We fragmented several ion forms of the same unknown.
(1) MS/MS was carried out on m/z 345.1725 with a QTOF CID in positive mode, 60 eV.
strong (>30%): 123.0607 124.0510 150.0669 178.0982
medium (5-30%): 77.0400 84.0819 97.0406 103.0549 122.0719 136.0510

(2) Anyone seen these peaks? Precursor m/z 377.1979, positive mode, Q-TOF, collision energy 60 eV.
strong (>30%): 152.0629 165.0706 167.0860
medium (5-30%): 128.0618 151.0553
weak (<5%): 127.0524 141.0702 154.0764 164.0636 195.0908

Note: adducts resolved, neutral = 376.1914 from 345.1725 as [M+H-CH3OH]+; 376.1906 from 377.1979 as [M+H]+.
FORMULA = C22H24N4O2
FRAGMENTS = from the [M+H-CH3OH]+ precursor, 178.0982 C9H12N3O+; 150.0669 C7H8N3O+; 136.0510 C6H6N3O+; 124.0510 C5H6N3O+; 97.0406 C4H5N2O+
SMILES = COc1cc(-c2ccccc2)ccc1CNC1CCN(c2cnn(C)c2)C1=O
